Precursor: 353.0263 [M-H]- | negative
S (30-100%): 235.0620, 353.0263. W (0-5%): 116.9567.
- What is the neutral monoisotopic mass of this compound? 354.0342
- What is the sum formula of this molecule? C17H11ClN4OS
- What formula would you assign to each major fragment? 235.0620 C13H7N4O-; 116.9567 C4H2ClS-
- What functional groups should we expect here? amide, benzene ring, pyridine, thiophene, imidazole, aryl chloride
- Structure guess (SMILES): O=C(Nc1ccc(-c2nc3ccncc3[nH]2)cc1)c1cc(Cl)cs1
- Instrument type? Orbitrap ID-X
- Energy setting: 20% (normalized)
